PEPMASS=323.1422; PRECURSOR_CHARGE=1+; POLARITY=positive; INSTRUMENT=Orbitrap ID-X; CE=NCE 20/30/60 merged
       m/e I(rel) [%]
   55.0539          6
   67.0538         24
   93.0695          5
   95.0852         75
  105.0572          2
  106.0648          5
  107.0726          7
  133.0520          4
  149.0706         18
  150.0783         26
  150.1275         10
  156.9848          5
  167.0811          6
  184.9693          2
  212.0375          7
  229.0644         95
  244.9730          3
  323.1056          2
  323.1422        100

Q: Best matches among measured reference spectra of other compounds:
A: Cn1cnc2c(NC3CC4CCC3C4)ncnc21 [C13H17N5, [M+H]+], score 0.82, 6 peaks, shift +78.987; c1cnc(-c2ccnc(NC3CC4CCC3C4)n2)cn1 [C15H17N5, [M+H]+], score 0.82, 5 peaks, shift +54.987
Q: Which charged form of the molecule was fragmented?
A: [M+H]+
Q: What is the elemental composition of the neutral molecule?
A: C16H22N2O3S
Q: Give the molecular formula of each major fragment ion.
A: 229.0644 C9H13N2O3S+; 150.0783 C8H10N2O+; 149.0706 C8H9N2O+; 95.0852 C7H11+; 67.0538 C5H7+
Q: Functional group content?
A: amide, aniline nitrogen, sulfonamide, benzene ring
Q: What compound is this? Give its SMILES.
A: CN(c1ccc(C(=O)NC2CC3CCC2C3)cc1)S(C)(=O)=O
